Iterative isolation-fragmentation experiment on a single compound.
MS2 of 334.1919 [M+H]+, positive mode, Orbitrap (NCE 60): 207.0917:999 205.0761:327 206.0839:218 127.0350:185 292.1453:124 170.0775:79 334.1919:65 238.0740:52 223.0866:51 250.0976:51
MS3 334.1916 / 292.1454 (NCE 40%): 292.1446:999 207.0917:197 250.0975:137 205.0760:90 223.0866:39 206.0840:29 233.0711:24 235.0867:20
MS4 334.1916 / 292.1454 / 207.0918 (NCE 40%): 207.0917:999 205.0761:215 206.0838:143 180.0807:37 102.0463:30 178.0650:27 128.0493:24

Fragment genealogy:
C21H24N3O+, minus C3H6 gives C18H18N3O+, minus C4H7NO gives C14H11N2+
Q: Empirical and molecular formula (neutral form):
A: C21H23N3O
Q: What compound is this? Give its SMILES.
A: CCCN(CCC)C(=O)c1cc(-c2ccccn2)nc2ccccc12
Q: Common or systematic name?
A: N,N-dipropyl-2-pyridin-2-ylquinoline-4-carboxamide
